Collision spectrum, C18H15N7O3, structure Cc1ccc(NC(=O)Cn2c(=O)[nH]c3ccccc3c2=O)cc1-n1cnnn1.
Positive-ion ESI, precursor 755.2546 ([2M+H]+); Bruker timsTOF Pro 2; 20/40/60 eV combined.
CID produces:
146.0240 29 C8H4NO2+
148.0873 18
175.0505 100 C9H7N2O2+
176.0936 6 C8H10N5+
203.0456 58 C10H7N2O3+
378.1315 56 C18H16N7O3+
